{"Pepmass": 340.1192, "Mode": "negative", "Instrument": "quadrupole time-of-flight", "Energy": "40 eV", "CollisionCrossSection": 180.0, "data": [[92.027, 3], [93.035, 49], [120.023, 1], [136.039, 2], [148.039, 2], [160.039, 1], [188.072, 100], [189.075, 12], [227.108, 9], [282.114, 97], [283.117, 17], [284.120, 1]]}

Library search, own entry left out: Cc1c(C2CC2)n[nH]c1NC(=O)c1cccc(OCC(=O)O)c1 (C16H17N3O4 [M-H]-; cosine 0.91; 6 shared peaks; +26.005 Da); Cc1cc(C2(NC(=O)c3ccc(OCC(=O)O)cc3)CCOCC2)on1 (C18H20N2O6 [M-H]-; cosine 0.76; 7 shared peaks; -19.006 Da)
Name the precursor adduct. [M-H]-
Monoisotopic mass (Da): 341.1263
Formula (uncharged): C19H19NO5
Assigned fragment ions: 282.114 C17H16NO3-, 188.072 C11H10NO2-, 93.035 C6H5O-
State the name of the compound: 2-{3-[(3R)-3-phenoxypyrrolidine-1-carbonyl]phenoxy}acetic acid
Any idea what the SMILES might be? O=C(O)COc1cccc(C(=O)N2CCC(Oc3ccccc3)C2)c1
